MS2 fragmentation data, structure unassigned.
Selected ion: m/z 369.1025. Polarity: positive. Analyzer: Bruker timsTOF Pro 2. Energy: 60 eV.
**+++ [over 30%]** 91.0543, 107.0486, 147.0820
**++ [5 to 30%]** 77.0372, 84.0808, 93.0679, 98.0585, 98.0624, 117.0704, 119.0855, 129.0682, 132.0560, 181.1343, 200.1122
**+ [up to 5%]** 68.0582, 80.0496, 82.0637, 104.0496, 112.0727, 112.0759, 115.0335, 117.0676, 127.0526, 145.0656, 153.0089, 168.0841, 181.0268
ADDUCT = [M+Na]+
FORMULA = C18H16F2N2O3
GROUPS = amide, phenol, benzene ring, aryl fluoride
SMILES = O=C(NCC(=O)N1CCCc2cccc(O)c21)c1cc(F)cc(F)c1
